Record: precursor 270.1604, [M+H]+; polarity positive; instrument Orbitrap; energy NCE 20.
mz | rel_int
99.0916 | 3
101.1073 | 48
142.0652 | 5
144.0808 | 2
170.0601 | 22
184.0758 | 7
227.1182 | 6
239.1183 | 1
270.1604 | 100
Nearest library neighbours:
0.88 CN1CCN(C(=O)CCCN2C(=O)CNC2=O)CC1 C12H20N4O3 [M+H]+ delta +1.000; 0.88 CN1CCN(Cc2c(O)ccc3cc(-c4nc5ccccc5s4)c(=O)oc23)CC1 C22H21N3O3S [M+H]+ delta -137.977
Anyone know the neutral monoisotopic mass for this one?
269.1528
Formulas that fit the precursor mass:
C8H21ClFN7 (+0.1 ppm), C16H19N3O (+1.2 ppm), C13H20FN3O2 (-3.1 ppm), C8H23N5O3S (+3.6 ppm), C14H24NO2P (-5.0 ppm)
Top-ranked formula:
C16H19N3O
What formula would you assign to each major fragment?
227.1182 C14H15N2O+, 184.0758 C12H10NO+, 170.0601 C11H8NO+, 142.0652 C10H8N+, 101.1073 C5H13N2+
Deduced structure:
CN1CCN(C(=O)Cc2cccc3ncccc23)CC1
